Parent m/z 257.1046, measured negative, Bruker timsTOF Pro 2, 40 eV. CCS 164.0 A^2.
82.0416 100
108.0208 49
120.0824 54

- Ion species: [M-H]-
- Exact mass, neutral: 258.1117
- Neutral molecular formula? C13H14N4O2
- Assign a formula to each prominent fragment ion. 120.0824 C8H10N-, 108.0208 C4H2N3O-, 82.0416 C3H4N3-
- Output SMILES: CCc1ccc(NC(=O)C(=O)Nc2cc[nH]n2)cc1
